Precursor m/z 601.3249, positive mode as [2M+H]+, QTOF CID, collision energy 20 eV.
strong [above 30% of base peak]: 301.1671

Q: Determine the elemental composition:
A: C16H20N4O2
Q: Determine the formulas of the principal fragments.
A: 301.1671 C16H21N4O2+
